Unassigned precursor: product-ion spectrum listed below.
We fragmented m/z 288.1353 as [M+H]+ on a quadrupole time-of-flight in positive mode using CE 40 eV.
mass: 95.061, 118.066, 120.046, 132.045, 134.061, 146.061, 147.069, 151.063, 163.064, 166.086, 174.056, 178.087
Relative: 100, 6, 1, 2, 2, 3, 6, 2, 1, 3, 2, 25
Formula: C15H17N3O3
Smiles: C(=O)(Cn1cc(C)cn1)N(C)c1ccc(C(=O)OC)cc1
